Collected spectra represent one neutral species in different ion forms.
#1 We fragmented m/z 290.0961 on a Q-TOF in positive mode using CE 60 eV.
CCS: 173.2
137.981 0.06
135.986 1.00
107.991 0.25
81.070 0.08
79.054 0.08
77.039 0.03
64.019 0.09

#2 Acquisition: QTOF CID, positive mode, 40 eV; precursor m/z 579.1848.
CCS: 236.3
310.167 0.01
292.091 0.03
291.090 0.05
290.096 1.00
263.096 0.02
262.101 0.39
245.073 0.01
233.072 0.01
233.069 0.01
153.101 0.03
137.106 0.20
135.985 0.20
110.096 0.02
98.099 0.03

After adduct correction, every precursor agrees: 289.0888 from 290.0961 as [M+H]+; 289.0888 from 579.1848 as [2M+H]+.
1. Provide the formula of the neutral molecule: C14H15N3O2S
2. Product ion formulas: from the [2M+H]+ precursor, 290.096 C14H16N3O2S+, 262.101 C13H16N3OS+, 153.101 C8H13N2O+, 137.106 C8H13N2+, 135.985 C6H2NOS+
3. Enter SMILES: N#Cc1csc(C(=O)N2CC(=O)NC3CCCCC32)c1
